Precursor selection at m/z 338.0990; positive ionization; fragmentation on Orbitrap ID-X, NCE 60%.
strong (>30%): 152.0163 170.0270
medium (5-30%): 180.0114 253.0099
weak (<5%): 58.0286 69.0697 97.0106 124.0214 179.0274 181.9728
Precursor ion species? [M+H]+. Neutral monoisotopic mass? 337.0919. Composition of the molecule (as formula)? C15H19N3O2S2. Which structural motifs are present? amide; thioether; thiophene; pyrimidine. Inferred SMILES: c1(=O)c2cc(C)sc2nc(SCC(=O)NC2CCCC2)n1C.
